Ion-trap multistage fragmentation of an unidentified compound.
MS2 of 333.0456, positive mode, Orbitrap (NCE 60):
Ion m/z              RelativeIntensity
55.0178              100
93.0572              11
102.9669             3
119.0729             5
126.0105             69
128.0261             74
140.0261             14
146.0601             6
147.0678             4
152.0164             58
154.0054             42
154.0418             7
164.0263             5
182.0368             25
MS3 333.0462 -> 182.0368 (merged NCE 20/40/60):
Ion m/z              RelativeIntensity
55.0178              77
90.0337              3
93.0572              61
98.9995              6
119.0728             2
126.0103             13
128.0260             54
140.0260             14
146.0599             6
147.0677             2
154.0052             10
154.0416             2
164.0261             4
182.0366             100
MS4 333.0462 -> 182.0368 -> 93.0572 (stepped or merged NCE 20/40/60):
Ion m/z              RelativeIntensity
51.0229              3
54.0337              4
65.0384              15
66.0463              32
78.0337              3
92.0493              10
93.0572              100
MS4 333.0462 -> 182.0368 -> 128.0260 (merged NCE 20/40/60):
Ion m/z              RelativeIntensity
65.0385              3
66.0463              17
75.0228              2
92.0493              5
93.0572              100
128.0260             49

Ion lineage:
C16H14ClN2O2S+ -(C7H5NOS)-> C9H9ClNO+ -(C3H2ClO)-> C6H7N+
C16H14ClN2O2S+ -(C7H5NOS)-> C9H9ClNO+ -(C3H2O)-> C6H7ClN+
Adduct: [M+H]+
Formula: C16H13ClN2O2S
Smiles: O=C(CCSc1nc2ccccc2o1)Nc1ccccc1Cl
Name: 3-(1,3-benzoxazol-2-ylsulfanyl)-N-(2-chlorophenyl)propanamide
